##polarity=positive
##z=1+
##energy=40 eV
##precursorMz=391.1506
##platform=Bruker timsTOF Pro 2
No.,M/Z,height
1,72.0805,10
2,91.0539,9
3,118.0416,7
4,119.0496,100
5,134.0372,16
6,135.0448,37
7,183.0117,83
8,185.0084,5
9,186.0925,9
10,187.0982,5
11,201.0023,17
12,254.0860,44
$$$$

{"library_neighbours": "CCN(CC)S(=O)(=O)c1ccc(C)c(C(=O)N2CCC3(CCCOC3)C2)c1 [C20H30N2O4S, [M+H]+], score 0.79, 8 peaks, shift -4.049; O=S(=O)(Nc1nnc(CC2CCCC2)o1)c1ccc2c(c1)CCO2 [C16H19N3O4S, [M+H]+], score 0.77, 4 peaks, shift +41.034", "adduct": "[M+H]+", "formula": "C17H24F2N2O4S", "fragments": "119.0496 C8H7O+; 91.0539 C7H7+; 72.0805 C4H10N+", "smiles": "CCN(CC)S(=O)(=O)c1ccc(C)c(C(=O)N2CCC(OC(F)F)C2)c1"}
